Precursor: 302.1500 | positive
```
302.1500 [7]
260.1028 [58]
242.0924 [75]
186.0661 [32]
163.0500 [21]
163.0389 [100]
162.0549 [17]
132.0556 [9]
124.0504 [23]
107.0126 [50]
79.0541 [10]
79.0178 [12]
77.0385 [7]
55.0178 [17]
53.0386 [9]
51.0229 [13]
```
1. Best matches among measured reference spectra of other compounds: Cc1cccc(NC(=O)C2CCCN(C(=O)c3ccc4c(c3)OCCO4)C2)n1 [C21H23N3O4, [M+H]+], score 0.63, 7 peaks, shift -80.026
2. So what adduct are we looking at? [M+H]+
3. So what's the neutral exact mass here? 301.1426
4. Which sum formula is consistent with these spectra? C16H19N3O3
5. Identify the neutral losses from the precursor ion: C3H6 (propene) to 260.1028
6. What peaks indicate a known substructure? 77.0385 = phenyl
7. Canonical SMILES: Cc1cc(NC(=O)c2ccc3c(c2)OCCO3)n(C(C)C)n1
8. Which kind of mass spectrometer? Orbitrap ID-X, MSn scans merged into one pseudo-MS2
9. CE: merged NCE 20/30/40/60
